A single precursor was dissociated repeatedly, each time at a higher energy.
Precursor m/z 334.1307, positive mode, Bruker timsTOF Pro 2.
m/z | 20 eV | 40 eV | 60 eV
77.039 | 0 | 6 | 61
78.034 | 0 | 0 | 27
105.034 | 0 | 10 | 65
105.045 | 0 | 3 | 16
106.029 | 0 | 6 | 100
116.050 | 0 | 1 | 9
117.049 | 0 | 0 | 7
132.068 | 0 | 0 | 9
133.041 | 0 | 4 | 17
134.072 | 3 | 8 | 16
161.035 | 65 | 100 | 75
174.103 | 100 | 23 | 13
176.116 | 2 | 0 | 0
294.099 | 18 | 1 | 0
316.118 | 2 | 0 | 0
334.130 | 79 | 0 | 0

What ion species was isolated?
[M+H]+
Elemental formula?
C18H15N5O2
2D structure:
Cc1ccn(-c2cccc(NC(=O)c3cc(-c4ccco4)[nH]n3)c2)n1
Proposed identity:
5-(furan-2-yl)-N-[3-(3-methyl-1H-pyrazol-1-yl)phenyl]-1H-pyrazole-3-carboxamide
